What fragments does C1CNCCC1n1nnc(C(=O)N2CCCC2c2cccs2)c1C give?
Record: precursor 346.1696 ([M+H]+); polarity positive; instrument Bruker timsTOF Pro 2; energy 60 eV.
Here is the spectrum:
HIGH: 97.0115, 84.0817, 136.0765, 82.0659, 108.0815, 137.0431, 93.0579, 103.0549, 80.0501. MID: 91.0552, 135.0274, 94.0649, 100.0764, 84.0447, 107.0741, 104.0630.
CCS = 182.6
